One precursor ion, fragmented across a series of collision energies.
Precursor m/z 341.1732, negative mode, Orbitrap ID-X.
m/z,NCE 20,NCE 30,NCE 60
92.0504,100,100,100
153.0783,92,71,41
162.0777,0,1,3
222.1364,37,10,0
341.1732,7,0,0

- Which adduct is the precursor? [M-H]-
- Major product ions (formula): 222.1364 C10H16N5O-, 92.0504 C6H6N-
- Chemical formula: C17H22N6O2
- Give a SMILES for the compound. CN(C)c1nc(N2CCOCC2)ncc1NC(=O)Nc1ccccc1
